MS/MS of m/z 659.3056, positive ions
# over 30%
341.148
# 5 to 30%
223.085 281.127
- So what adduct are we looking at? [2M+Na]+
- Mass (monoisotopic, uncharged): 318.1580
- Which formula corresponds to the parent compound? C17H22N2O4
- Can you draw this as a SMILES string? CC(=O)OC(C)(C)C(=O)NC1CC(C)N(c2ccccc2)C1=O
- Instrument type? Bruker timsTOF Pro 2
- Which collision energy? stepped 20/40/60 eV
- Collision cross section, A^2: 243.8
